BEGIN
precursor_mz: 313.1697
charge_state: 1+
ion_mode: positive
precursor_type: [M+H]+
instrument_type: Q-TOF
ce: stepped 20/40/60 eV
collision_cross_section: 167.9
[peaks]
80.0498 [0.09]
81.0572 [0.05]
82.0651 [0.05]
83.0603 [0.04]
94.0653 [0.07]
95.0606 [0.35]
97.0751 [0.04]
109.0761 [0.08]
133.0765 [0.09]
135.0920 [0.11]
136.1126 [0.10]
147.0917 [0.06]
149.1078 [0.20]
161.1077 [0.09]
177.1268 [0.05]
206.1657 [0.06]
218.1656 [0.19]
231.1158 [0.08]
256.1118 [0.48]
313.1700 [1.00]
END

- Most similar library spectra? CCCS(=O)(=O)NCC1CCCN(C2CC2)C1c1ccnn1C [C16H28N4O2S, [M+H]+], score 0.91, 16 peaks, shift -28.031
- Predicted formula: C14H24N4O2S
- Structure, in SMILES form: Cn1nccc1C1C(CNS(C)(=O)=O)CCCN1C1CC1
